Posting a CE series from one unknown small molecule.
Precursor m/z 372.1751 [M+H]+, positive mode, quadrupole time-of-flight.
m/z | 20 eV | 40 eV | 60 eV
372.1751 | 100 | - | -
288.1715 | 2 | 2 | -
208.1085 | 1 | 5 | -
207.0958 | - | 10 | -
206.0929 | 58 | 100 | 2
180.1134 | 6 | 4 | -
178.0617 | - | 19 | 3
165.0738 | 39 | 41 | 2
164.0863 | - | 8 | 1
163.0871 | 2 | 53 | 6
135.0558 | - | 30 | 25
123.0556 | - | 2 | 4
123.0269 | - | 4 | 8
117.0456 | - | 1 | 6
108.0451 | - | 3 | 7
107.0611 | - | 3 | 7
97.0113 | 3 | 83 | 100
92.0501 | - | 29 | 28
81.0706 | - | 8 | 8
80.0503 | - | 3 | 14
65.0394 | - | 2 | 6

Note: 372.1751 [C20H26N3O2S+] is the top peak at low CE, replaced by 97.0113 [C5H5S+] once the energy is high.
Which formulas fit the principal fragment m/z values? 206.0929 C10H12N3O2+, 178.0617 C8H8N3O2+, 165.0738 C10H13S+, 163.0871 C9H11N2O+, 135.0558 C7H7N2O+, 97.0113 C5H5S+
Which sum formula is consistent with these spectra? C20H25N3O2S
Give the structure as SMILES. CCn1cnc2c(c1=O)CCN(C(=O)C1(c3cccs3)CCCCC1)C2
